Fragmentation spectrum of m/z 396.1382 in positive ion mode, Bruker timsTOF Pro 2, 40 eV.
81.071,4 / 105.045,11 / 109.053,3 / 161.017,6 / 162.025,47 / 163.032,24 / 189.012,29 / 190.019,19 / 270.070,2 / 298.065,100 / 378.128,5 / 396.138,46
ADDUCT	[M+H]+
NEUTRAL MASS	395.1304
FORMULA	C21H21N3O3S
GROUPS	amide, alcohol, benzene ring, pyridine, thiazole
SMILES	O=C(Nc1ccc(OC2CCCCC2O)cc1)c1cnc(-c2ccncc2)s1
